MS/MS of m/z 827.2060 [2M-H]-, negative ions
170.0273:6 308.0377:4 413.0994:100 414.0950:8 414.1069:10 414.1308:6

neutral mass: 414.1072
formula: C21H22N2O3S2
precursor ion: C42H43N4O6S4-
fragments: 170.0273 C7H8NO2S-
smiles: CCN(Cc1cccs1)C(=O)c1cccc(S(=O)(=O)NCc2ccccc2)c1
instrument: Bruker timsTOF Pro 2
collision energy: 20/40/60 eV combined
ccs: 271.3
